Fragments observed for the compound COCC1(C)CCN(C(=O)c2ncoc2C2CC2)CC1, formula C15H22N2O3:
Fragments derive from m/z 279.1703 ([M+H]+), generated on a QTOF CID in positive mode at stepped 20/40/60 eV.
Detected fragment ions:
#Mass	height [%]	Annotation
279.1710	100	C15H23N2O3+
136.0399	61	C7H6NO2+
108.0448	22	C6H6NO+
247.1447	15	C14H19N2O2+
165.0663	12	C8H9N2O2+
80.0497	9	C5H6N+
95.0857	5	C7H11+
251.1402	3	C13H19N2O3+
153.0667	2	C7H9N2O2+
112.1125	2	C7H14N+
CCS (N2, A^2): 164.6
